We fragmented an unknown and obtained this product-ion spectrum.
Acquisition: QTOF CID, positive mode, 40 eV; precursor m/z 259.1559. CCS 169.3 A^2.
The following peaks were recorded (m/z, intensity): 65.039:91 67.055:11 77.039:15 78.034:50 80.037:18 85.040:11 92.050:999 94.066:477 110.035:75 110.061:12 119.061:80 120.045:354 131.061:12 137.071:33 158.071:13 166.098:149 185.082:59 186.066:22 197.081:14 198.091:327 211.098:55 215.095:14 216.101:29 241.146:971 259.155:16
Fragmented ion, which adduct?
[M+H]+
MolecularFormula:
C14H18N4O
Predicted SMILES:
CCCCc1cc(NC(=O)c2cncc(C)c2)[nH]n1
Name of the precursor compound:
N-(3-butyl-1H-pyrazol-5-yl)-5-methylpyridine-3-carboxamide
